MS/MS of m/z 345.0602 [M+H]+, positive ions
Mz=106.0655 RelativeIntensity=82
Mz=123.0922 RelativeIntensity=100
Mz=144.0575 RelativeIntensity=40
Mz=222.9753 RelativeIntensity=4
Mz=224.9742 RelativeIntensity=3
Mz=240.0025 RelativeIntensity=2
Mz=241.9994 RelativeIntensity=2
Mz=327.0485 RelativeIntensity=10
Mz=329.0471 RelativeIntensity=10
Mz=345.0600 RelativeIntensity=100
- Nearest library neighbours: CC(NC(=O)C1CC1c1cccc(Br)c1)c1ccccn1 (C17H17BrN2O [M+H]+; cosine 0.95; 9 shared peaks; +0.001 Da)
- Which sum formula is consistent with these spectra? C17H17BrN2O
- Assign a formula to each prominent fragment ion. 144.0575 C10H8O+; 123.0922 C7H11N2+; 106.0655 C7H8N+
- Inferred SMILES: C1C(C(=O)NC(C)c2ccccn2)C1c1ccc(Br)cc1
- Instrument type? Bruker timsTOF Pro 2
- Which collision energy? 20 eV
- CCS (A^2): 180.6
